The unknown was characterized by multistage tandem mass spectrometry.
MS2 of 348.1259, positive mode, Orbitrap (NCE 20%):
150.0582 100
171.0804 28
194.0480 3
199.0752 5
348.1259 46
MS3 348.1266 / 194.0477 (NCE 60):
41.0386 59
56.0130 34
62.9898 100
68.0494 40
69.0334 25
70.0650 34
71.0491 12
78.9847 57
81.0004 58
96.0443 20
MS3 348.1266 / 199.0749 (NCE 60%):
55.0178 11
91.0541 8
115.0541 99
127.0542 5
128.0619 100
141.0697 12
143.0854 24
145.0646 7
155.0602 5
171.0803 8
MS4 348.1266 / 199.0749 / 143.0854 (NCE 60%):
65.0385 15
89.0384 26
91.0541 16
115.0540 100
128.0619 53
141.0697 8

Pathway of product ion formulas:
C18H22NO4S+, minus C5H11NO2S gives C13H11O2+, minus C2O2 gives C11H11+
Ion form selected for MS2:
[M+H]+
Candidate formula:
C18H21NO4S
Proposed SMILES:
CS(=O)(=O)C1CCN(C(=O)Cc2coc3cc4c(cc23)CCC4)C1
